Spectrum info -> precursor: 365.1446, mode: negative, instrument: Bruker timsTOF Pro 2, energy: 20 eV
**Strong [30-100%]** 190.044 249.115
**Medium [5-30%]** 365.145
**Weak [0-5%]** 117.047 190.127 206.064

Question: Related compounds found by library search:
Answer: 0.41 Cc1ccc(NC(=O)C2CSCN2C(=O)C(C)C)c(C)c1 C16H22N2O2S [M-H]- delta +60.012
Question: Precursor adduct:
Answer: [M-H]-
Question: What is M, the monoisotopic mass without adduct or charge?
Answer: 366.1514
Question: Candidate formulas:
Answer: C20H22N4OS (+1.2 ppm), C12H18N10O4 (+1.7 ppm), C13H25F3O8 (+4.7 ppm), C12H20F6N4O2 (+7.7 ppm), C17H23ClF4N2 (+9.0 ppm); 81 CHNOPSFCl formulas within 10 ppm
Question: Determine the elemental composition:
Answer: C20H22N4OS
Question: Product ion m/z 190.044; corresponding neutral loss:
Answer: C11H13NO
Question: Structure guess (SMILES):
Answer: Cc1nnc(SC(C(=O)Nc2ccccc2)C(C)C)n1-c1ccccc1
